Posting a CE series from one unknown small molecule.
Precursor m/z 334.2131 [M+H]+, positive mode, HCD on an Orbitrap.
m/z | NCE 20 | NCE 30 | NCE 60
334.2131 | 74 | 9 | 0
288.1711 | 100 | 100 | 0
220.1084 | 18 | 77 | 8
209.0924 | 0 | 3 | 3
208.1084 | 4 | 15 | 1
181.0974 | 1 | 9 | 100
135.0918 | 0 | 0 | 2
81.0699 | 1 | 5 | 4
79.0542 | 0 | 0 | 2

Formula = C18H27N3O3
Smiles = CCOC1(C)CCN(C(=O)c2cc(N3CCOCC3)ccn2)CC1
